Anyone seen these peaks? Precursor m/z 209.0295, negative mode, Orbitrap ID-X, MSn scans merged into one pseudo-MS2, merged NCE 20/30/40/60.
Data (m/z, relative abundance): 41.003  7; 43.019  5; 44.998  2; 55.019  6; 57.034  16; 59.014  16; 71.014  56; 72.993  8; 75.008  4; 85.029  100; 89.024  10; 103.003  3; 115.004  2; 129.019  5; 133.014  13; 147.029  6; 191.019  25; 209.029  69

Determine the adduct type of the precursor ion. [M-H]-
In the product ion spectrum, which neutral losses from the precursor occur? H2O (water) to 191.019
Formula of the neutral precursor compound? C6H10O8
SMILES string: O=C(O)C(O)C(O)C(O)C(O)C(=O)O
Assigned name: mucic acid
List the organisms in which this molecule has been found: Homo sapiens, Solanum lycopersicum, Solanum tuberosum
